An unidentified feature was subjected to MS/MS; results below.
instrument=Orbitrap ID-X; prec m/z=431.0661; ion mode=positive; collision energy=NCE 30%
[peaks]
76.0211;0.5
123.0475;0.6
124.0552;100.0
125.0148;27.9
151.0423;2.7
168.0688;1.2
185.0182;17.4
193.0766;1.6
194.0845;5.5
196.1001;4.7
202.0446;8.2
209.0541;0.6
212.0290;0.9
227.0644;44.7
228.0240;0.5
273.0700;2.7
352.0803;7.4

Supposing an [M+H]+ ion, M works out to 431.0661 - 1.0073 = 430.0588 Da.
Elemental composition C18H20ClFN2O3S2 (+0.1 ppm, RDBE 9), picked from 172 formulas within 5 ppm.
Going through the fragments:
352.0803 C17H18ClFN2OS+, loss of CH3O2S
227.0644 C10H12FN2OS+, loss of C8H9ClO2S
202.0446 C9H13ClNS+, loss of C9H8FNO3S
185.0182 C7H6FN2OS+, loss of C11H15ClO2S
124.0552 C7H7FN+, loss of C11H14ClNO3S2
Observed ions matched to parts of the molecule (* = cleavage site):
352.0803 *N(CC(=O)NCCSCc1cccc(Cl)c1)c1ccc(F)cc1
227.0644 *SCCNC(=O)CN(*)c1ccc(F)cc1
202.0446 *NCCSCc1cccc(Cl)c1
124.0552 *CN(*)c1ccc(F)cc1
Pretty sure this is CS(=O)(=O)N(CC(=O)NCCSCc1cccc(Cl)c1)c1ccc(F)cc1 - formula checks out as C18H20ClFN2O3S2.
